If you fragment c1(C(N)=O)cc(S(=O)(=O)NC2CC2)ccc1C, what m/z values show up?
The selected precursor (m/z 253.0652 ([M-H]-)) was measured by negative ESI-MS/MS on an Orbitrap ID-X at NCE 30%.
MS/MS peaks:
# M/Z	I	Ion
41.9981	100	CNO-
198.0225	52	C8H8NO3S-
134.0608	35	C8H8NO-
63.9621	19	O2S-
155.0167	17	C7H7O2S-
210.0600	15
120.0123	14	C3H6NO2S-
64.9700	13	HO2S-
253.0646	11	C11H13N2O3S-
